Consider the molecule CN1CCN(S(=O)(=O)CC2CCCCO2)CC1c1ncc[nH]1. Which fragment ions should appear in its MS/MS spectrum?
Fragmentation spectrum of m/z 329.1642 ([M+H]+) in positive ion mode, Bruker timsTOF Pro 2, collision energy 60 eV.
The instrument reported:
[69.046, 7] "C3H5N2+", [81.046, 4] "C4H5N2+", [82.053, 14] "C4H6N2+", [83.061, 19] "C4H7N2+", [95.061, 2] "C5H7N2+", [96.069, 5] "C5H8N2+",
[97.077, 99] "C5H9N2+", [98.085, 100] "C5H10N2+", [113.109, 2], [122.072, 4] "C6H8N3+"
